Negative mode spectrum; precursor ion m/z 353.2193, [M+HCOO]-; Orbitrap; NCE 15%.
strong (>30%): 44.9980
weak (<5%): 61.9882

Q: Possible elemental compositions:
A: C16H28N4O2 (-0.4 ppm), C11H29ClN8 (+2.4 ppm), C13H29FN4O3 (-4.1 ppm); 6 CHNOPSFCl formulas within 5 ppm
Q: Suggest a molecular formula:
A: C16H28N4O2
Q: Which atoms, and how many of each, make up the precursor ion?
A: C17H29N4O4-
Q: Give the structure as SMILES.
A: CCCCn1ncc(NC(=O)NCC2CCOC(C)C2)c1C
